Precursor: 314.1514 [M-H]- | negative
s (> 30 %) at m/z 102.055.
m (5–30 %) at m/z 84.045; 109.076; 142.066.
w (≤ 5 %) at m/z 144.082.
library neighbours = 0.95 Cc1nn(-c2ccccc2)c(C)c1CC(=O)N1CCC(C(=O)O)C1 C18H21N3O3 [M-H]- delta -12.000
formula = C17H21N3O3
fragments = 109.076 C6H9N2-, 102.055 C4H8NO2-, 84.045 C4H6NO-
rdbe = 9
groups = carboxylic acid; amide; benzene ring; pyrazole
smiles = Cc1nn(-c2ccccc2)c(C)c1CC(=O)NCCCC(=O)O
instrument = Bruker timsTOF Pro 2
collision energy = 60 eV
ccs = 176.2
